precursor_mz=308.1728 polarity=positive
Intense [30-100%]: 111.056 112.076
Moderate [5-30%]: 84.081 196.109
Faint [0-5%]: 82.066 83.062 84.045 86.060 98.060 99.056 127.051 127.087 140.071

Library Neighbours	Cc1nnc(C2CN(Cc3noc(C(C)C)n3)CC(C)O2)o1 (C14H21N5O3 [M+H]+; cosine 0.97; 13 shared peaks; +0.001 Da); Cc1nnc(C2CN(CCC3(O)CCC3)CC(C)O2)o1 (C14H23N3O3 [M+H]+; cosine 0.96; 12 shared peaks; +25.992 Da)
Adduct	[M+H]+
Neutral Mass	307.1644
Candidate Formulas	C14H21N5O3 (+3.5 ppm), C11H25N5O3S (-7.4 ppm), C13H25NO7 (+7.9 ppm), C11H22F5N3O (-9.1 ppm), C14H24ClF2N3 (+9.3 ppm); 16 CHNOPSFCl formulas within 10 ppm
Formula	C14H21N5O3
Precursor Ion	C14H22N5O3+
Fragments	196.109 C9H14N3O2+; 140.071 C7H10NO2+; 112.076 C6H10NO+; 111.056 C5H7N2O+; 99.056 C4H7N2O+; 84.081 C5H10N+
Smiles	c1(C)nnc(C2CN(Cc3noc(CCC)n3)CC(C)O2)o1
Instrument	Bruker timsTOF Pro 2
Collision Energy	40 eV
Ccs	169.1
